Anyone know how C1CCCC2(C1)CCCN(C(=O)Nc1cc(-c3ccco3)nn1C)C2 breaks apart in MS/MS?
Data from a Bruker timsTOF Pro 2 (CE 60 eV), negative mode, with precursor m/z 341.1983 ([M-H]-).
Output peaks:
big peaks, over 30%	173.023 [C8H3N3O2-] / 188.046 [C9H6N3O2-]
mid-size peaks, 5 to 30%	118.030 [C7H4NO-] / 130.018 [C7H2N2O-] / 132.046 [C8H6NO-] / 132.056 [C7H6N3-] / 133.040 [C7H5N2O-] / 145.028 / 147.044 / 150.128 [C10H16N-] / 158.036 [C8H4N3O-] / 160.052 [C8H6N3O-] / 162.068 [C8H8N3O-] / 341.200 [C19H25N4O2-]
small peaks, up to 5%	102.034 / 106.029 [C6H4NO-] / 130.041 [C7H4N3-] / 132.032 [C7H4N2O-] / 159.055 / 160.040
CCS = 191.9
